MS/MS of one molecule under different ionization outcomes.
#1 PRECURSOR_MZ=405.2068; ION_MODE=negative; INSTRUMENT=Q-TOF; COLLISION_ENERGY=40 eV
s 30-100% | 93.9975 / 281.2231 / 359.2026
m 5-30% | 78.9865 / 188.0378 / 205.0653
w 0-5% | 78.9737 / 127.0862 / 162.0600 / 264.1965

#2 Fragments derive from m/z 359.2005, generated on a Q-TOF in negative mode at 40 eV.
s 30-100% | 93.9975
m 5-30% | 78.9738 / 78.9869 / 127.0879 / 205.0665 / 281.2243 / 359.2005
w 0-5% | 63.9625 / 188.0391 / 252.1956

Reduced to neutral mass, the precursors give 360.2086 from 405.2068 as [M+HCOO]-; 360.2078 from 359.2005 as [M-H]-.
Provide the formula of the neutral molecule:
C17H32N2O4S
Fragment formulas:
from the [M-H]- precursor, 281.2243 C16H29N2O2-; 127.0879 C6H11N2O-; 93.9975 CH4NO2S-; 78.9869 CH3O2S-; 78.9738 HNO2S-
Identified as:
N-[1-(hydroxymethyl)-3,3,5-trimethylcyclohexyl]-1-methanesulfonylpiperidine-4-carboxamide
Give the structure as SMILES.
CC1CC(C)(C)CC(CO)(NC(=O)C2CCN(S(C)(=O)=O)CC2)C1
